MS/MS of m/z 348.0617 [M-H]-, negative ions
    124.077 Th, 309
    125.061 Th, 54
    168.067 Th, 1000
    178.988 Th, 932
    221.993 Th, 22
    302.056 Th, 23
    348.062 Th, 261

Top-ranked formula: C15H15ClF3NO3. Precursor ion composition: C15H14ClF3NO3-. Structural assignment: O=C(NC1CCC(C(=O)O)CC1)c1cc(Cl)cc(C(F)(F)F)c1. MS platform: Bruker timsTOF Pro 2. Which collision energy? 40 eV. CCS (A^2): 176.7.
